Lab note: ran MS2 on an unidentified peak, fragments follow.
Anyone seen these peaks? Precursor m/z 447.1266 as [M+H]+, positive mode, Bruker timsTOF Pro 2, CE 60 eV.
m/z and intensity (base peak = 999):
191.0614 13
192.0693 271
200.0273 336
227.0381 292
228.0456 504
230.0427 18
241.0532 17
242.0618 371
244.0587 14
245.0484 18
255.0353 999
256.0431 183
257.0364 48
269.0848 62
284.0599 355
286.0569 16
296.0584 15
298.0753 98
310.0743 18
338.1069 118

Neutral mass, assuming [M+H]+: 447.1266 - 1.0073 = 446.1193 Da.
Formula: C21H23ClN4O3S, +3.1 ppm, RDBE 12 (one of 314 candidates at 10 ppm).
Peak-by-peak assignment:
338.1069 C19H17ClN3O+, loss of C2H7NO2S
298.0753 C16H13ClN3O+, loss of C5H11NO2S
284.0599 C15H11ClN3O+, loss of C6H13NO2S
Which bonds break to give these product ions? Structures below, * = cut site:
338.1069 *C1CCCN(C(=O)c2ccc3ncn(-c4ccc(Cl)cc4)c3c2)C1
Top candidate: N-({1-[1-(4-chlorophenyl)-1H-1,3-benzodiazole-6-carbonyl]piperidin-3-yl}methyl)methanesulfonamide, C21H23ClN4O3S, SMILES CS(=O)(=O)NCC1CCCN(C(=O)c2ccc3ncn(-c4ccc(Cl)cc4)c3c2)C1
Positional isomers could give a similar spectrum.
